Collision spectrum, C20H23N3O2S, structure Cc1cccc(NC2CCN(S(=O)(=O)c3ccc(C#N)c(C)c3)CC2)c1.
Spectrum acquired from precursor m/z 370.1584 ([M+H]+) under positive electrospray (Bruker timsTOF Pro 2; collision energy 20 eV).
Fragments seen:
108.0812:17 116.0499:3 180.0120:8 209.0385:46 263.0856:100 370.1593:68
CCS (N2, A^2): 194.2
